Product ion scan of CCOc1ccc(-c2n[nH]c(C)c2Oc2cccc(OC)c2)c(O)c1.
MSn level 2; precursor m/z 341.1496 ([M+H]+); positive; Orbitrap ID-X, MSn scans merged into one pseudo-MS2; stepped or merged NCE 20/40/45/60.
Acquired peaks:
large [30-100%]: [65.0385; 91.0542; 147.0441; 161.0599; 190.0737]
medium [5-30%]: [77.0385; 79.0542; 105.0699; 115.0543; 119.0492; 119.0604; 161.0709; 175.0756; 175.0867; 218.1051; 341.1496]
